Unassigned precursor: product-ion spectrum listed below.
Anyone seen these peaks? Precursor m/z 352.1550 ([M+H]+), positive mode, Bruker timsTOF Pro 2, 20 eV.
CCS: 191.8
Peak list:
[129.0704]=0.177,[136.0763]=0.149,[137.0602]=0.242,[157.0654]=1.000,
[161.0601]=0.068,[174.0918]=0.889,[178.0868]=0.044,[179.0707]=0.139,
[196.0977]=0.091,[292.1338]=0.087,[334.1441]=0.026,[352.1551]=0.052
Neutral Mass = 351.1471
Fragments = 292.1338 C19H18NO2+; 196.0977 C10H14NO3+; 179.0707 C10H11O3+; 174.0918 C11H12NO+; 157.0654 C11H9O+; 137.0602 C8H9O2+; 136.0763 C8H10NO+; 129.0704 C10H9+
Neutral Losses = C2H4O2 (acetic acid) to 292.1338
Formula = C21H21NO4
Groups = carboxylic acid; amide; methoxy; benzene ring
Smiles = COc1cccc(C(CC(=O)O)NC(=O)C2C3Cc4ccccc4C32)c1
